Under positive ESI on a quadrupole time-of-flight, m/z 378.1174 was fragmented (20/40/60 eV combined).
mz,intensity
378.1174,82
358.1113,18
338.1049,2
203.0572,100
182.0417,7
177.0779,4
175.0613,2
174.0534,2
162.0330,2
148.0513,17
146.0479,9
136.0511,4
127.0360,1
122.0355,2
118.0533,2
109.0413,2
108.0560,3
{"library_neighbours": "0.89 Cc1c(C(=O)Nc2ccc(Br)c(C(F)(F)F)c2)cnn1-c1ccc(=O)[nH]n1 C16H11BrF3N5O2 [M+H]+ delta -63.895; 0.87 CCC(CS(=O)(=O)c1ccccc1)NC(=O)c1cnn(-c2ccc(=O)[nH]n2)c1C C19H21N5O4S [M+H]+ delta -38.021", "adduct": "[M+H]+", "candidate_formulas": "C13H20ClN5O6 (-0.2 ppm), C17H14F3N5O2 (+0.4 ppm), C13H26Cl2FN3O2S (-1.5 ppm), C14H15N7O6 (+4.6 ppm), C15H20FNO9 (-5.5 ppm); 116 CHNOPSFCl formulas within 10 ppm", "formula": "C17H14F3N5O2", "precursor_ion": "C17H15F3N5O2+", "smiles": "Cc1ccc(NC(=O)c2cnn(-c3ccc(=O)[nH]n3)c2C)cc1C(F)(F)F"}
